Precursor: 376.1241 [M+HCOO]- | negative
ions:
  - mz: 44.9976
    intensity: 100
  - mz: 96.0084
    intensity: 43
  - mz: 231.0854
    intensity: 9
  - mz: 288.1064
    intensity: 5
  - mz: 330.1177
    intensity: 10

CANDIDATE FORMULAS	C13H16F3N5O2 (+0.9 ppm), C12H27Cl2N3OS (+2.1 ppm), C13H24F3NOS2 (+2.3 ppm), C16H15F2N5O (+4.3 ppm); 26 CHNOPSFCl formulas within 5 ppm
FORMULA	C13H16F3N5O2
NEUTRAL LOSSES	CH2O2 (formic acid from the adduct) to 330.1177
GROUPS	amide, piperazine, pyrimidine, trifluoromethyl
SMILES	CC(=O)NCC(=O)N1CCN(c2cc(C(F)(F)F)ncn2)CC1
INSTRUMENT	Orbitrap ID-X
COLLISION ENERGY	20% (normalized)
